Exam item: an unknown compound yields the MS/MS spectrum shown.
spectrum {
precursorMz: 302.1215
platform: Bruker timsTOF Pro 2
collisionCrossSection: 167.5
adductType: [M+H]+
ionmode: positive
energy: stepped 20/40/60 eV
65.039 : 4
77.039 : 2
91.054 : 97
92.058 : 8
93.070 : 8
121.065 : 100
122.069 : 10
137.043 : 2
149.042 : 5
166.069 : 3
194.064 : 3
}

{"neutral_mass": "301.1136", "precursor_ion": "C17H20NO2S+", "fragments": "121.065 C8H9O+, 93.070 C7H9+, 91.054 C7H7+", "diagnostic_ions": "91.054 = benzyl/tropylium", "formula": "C17H19NO2S", "rdbe": "9", "groups": "amide, methoxy, thioether, benzene ring", "smiles": "COc1ccccc1CNC(=O)CSc1ccc(C)cc1"}
